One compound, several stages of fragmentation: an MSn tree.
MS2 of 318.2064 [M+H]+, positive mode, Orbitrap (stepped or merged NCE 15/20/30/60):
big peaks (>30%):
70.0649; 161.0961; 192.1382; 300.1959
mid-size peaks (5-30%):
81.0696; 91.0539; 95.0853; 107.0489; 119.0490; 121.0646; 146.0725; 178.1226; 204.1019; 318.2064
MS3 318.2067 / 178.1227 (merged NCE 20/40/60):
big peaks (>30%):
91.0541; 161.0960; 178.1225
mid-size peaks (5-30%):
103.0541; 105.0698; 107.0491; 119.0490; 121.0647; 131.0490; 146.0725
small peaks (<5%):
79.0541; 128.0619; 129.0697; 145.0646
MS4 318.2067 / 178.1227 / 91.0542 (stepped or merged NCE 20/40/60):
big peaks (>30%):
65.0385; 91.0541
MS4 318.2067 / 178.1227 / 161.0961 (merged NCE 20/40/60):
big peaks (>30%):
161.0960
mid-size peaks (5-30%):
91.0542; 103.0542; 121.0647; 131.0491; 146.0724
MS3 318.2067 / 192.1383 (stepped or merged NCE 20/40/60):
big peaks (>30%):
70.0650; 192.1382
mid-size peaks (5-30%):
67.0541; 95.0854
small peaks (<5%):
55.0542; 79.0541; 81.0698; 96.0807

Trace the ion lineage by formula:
C19H28NO3+, minus C8H12O2 gives C11H16NO+, minus C4H9NO gives C7H7+
C19H28NO3+, minus C8H12O2 gives C11H16NO+, minus H3N gives C11H13O+
C19H28NO3+, minus C7H10O2 gives C12H18NO+
Formula: C19H27NO3
Smiles: COc1ccccc1C1CCCN1C(=O)CC1(O)CCCCC1
Name: 2-(1-hydroxycyclohexyl)-1-[2-(2-methoxyphenyl)pyrrolidin-1-yl]ethan-1-one
